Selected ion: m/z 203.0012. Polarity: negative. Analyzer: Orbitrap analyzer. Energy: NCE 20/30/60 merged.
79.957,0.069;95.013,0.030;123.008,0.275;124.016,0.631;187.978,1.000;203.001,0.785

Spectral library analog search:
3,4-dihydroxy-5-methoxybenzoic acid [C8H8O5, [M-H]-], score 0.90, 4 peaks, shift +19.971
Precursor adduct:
[M-H]-
What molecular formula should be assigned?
C7H8O5S
Note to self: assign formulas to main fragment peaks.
187.978 C6H4O5S-; 79.957 O3S-
Which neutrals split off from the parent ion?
CH3 (a methyl radical) to 187.978
Fingerprint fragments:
79.957 = SO3 radical anion
Which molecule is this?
4-hydroxy-3-methoxybenzenesulfonic acid
Structure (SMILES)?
COc1cc(S(=O)(=O)O)ccc1O
